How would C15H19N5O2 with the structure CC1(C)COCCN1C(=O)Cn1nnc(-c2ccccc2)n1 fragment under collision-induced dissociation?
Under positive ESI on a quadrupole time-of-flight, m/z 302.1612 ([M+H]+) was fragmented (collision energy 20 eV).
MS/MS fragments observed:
- Dominant (above 30% of base peak): 302.162 / 156.102 / 114.092
- Intermediate (5-30%): 202.098 / 128.107
- Minor (below 5%): 274.156 / 126.092 / 86.097
Ion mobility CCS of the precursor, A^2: 177.5
